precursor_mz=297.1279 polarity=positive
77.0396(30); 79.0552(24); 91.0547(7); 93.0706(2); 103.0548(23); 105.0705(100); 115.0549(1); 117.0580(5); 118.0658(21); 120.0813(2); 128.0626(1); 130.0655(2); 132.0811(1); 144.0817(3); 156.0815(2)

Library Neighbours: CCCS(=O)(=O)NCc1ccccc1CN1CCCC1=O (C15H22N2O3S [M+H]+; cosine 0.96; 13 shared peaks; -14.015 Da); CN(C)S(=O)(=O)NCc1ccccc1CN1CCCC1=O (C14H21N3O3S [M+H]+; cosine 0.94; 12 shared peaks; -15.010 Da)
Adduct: [M+H]+
Candidate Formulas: C14H20N2O3S (+3.9 ppm), C16H18F2O3 (-6.0 ppm), C11H18F2N2O5 (+7.6 ppm); 35 CHNOPSFCl formulas within 10 ppm
Formula: C14H20N2O3S
Precursor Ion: C14H21N2O3S+
Diagnostic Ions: 91.0547 = benzyl/tropylium, 77.0396 = phenyl
Smiles: CCS(=O)(=O)NCc1ccccc1CN1CCCC1=O
Instrument: Bruker timsTOF Pro 2
Collision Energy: 60 eV
Ccs: 161.6
